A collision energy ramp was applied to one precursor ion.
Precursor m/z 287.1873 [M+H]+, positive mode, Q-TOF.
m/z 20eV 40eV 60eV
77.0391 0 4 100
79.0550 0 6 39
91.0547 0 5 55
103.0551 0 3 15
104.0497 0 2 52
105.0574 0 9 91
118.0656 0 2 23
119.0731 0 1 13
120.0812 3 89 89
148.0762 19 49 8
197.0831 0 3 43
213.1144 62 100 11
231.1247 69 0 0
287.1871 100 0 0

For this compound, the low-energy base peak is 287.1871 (C16H23N4O+) and the high-energy base peak is 77.0391 (C6H5+).
fragments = 231.1247 C12H15N4O+; 213.1144 C12H13N4+; 197.0831 C11H9N4+; 148.0762 C9H10NO+; 120.0812 C8H10N+; 119.0731 C8H9N+; 118.0656 C8H8N+; 105.0574 C7H7N+
formula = C16H22N4O
smiles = CC(C)Cn1nccc1NC(=O)c1cccc(N(C)C)c1
